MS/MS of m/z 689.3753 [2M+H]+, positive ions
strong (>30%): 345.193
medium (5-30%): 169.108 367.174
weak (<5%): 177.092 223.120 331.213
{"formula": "C18H24N4O3", "fragments": "345.193 C18H25N4O3+, 169.108 C7H13N4O+", "groups": "amide, benzene ring, pyrazole", "smiles": "Cc1cc(C)cc(OCCC(=O)Nc2cnn(CC(=O)N(C)C)c2)c1", "name": "N-{1-[(dimethylcarbamoyl)methyl]-1H-pyrazol-4-yl}-3-(3,5-dimethylphenoxy)propanamide", "instrument": "Bruker timsTOF Pro 2", "collision_energy": "stepped 20/40 eV", "ccs": "258.8"}
